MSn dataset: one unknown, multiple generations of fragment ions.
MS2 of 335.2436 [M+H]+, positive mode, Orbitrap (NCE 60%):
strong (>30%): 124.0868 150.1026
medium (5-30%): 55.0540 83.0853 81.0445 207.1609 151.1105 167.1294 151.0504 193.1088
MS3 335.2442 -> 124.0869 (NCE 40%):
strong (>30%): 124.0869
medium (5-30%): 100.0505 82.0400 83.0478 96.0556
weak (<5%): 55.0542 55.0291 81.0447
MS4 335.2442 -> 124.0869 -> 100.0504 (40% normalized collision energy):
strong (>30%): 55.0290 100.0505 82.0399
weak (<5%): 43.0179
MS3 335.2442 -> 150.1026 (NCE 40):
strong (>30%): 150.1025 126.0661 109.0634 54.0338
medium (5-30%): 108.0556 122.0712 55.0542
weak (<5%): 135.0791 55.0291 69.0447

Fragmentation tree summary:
C18H31N4O2+ -(C12H21NO2)-> C6H10N3+
C18H31N4O2+ -(C10H19NO2)-> C8H12N3+
- So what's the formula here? C18H30N4O2
- Structure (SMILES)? CCC(OC1CCCCC1)C(=O)NC(C)c1nnc2n1CCCC2
